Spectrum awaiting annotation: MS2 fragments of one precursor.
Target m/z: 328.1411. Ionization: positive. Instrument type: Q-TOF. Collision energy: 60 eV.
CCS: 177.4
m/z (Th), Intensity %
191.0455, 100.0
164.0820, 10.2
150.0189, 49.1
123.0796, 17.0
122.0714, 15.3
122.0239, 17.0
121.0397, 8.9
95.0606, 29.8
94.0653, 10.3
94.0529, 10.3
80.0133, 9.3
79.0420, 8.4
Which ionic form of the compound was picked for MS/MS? [M+H]+
Chemical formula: C16H17N5O3
Structural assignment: Cc1oc2ncn(C)c(=O)c2c1C(=O)Nc1ccc(N(C)C)nc1
So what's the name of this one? N-[6-(dimethylamino)pyridin-3-yl]-3,6-dimethyl-4-oxo-3H,4H-furo[2,3-d]pyrimidine-5-carboxamide
